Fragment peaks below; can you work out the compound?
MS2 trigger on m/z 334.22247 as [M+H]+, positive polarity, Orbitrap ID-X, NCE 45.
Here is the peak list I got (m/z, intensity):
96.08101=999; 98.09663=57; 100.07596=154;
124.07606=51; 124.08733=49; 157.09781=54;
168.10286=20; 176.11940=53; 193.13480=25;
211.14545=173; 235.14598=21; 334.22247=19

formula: C17H27N5O2
rdbe: 7
smiles: Cc1cc(N(C)C2CCN(CC(=O)N3CCOCC3)CC2)ncn1
